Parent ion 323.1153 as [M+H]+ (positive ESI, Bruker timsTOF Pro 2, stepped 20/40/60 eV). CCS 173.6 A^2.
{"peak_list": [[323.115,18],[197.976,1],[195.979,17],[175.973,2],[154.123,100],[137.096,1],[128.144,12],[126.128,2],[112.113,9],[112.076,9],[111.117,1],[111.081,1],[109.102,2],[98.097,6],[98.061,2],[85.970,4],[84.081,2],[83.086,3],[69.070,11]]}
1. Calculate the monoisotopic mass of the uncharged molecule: 322.1075
2. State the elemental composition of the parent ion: C12H18F3N4OS+
3. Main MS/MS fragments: 195.979 C4HF3N3OS+, 154.123 C9H16NO+, 128.144 C8H18N+, 112.113 C7H14N+, 112.076 C6H10NO+, 98.097 C6H12N+, 69.070 C5H9+
4. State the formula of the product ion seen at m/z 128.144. C8H18N+
5. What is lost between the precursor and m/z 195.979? C8H17N
6. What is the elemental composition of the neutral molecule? C12H17F3N4OS
7. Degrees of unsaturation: 5
8. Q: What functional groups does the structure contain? urea, piperidine, trifluoromethyl
9. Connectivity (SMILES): CC(C)C1CCN(C(=O)Nc2nnc(C(F)(F)F)s2)CC1
